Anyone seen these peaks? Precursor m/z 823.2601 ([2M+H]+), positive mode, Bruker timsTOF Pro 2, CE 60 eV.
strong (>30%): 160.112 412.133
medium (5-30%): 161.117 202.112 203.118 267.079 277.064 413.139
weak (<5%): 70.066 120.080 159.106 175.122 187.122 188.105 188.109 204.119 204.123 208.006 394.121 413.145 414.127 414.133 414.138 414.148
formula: C21H21N3O4S
smiles: Cc1ccc(N2CCCC(NS(=O)(=O)c3ccccc3-c3ccno3)C2=O)cc1
